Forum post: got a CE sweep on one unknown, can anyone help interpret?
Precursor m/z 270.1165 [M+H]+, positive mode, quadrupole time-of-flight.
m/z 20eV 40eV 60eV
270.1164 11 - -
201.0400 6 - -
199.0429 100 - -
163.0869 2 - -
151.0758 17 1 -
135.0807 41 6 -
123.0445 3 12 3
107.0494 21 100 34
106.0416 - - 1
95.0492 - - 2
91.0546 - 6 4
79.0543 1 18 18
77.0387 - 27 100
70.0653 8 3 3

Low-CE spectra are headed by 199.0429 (C9H11O3S+); high-CE spectra are headed by 77.0387 (C6H5+).
{"fragments": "199.0429 C9H11O3S+, 135.0807 C9H11O+, 107.0494 C7H7O+, 79.0543 C6H7+, 77.0387 C6H5+", "formula": "C13H19NO3S", "smiles": "CCOc1cc(C)ccc1S(=O)(=O)N1CCCC1"}
